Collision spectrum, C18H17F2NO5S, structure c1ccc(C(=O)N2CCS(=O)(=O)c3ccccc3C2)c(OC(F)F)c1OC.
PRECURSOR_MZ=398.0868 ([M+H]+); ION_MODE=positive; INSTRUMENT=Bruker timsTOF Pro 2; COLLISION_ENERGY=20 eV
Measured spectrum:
378.081 100 C18H17FNO5S+
201.036 45 C9H7F2O3+
228.050 33
224.073 3
